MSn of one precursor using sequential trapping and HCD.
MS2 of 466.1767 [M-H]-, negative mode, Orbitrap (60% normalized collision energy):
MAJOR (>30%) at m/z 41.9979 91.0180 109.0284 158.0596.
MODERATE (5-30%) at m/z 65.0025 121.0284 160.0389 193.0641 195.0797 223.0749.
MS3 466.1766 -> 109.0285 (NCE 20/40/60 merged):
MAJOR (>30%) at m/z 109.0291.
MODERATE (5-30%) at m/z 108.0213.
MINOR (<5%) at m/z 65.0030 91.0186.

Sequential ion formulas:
C28H24N3O4- -(C22H19N3O2)-> C6H5O2-
Q: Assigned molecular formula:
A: C28H25N3O4
Q: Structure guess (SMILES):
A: c12ccccc1C(=O)N(C)C(c1ccc3c(c1)OCO3)C2C(=O)NCCc1c[nH]c2ccccc12
